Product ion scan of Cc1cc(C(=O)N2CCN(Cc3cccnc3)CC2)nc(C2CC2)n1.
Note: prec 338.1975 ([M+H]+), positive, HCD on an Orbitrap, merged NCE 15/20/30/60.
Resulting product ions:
strong (>30%): 229.1448 [C13H17N4+] 94.0649 [C6H8N+] 338.1974 [C19H24N5O+] 92.0491 [C6H6N+] 245.1397 [C13H17N4O+] 204.1131 [C11H14N3O+] 175.0978 [C9H11N4+]
medium (5-30%): 133.0757 [C8H9N2+]
